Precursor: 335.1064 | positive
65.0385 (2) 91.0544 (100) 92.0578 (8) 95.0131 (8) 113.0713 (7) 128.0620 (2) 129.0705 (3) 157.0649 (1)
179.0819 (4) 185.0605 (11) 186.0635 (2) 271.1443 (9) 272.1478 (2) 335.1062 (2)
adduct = [M+H]+
neutral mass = 334.0987
candidate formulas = C16H18N2O4S (+1.2 ppm), C11H21F3N2O2S2 (-1.6 ppm), C14H23O5PS (-3.8 ppm), C16H21ClF2OS (+6.4 ppm); 86 CHNOPSFCl formulas within 10 ppm
formula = C16H18N2O4S
smiles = O=C(c1ccoc1)N1CCN(S(=O)(=O)Cc2ccccc2)CC1
name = 1-(furan-3-carbonyl)-4-phenylmethanesulfonylpiperazine
instrument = Bruker timsTOF Pro 2
collision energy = stepped 20/40/60 eV
ccs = 171.0
